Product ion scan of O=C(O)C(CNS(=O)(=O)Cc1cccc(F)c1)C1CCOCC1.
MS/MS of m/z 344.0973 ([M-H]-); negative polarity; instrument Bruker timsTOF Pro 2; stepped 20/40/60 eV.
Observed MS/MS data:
strong (>30%): 78.973 [HNO2S-] 188.019 [C7H7FNO2S-] 344.097 [C15H19FNO5S-]
medium (5-30%): 172.098 [C8H14NO3-]
weak (<5%): 143.071 [C7H11O3-]
Collision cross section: 176.8
